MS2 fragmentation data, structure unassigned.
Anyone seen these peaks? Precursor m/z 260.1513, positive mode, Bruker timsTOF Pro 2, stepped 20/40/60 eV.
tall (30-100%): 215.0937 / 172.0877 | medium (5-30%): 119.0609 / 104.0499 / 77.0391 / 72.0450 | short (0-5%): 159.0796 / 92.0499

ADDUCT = [M+H]+
NEUTRAL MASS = 259.1433
PRECURSOR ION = C13H18N5O+
FRAGMENTS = 215.0937 C11H11N4O+, 172.0877 C10H10N3+, 77.0391 C6H5+, 72.0450 C3H6NO+
NEUTRAL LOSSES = C2H7N (dimethylamine or ethylamine) to 215.0937
DIAGNOSTIC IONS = 77.0391 = phenyl
FORMULA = C13H17N5O
RDBE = 8
GROUPS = urea, benzene ring
SMILES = CN(C)C(=O)NCCc1nc(-c2ccccc2)n[nH]1
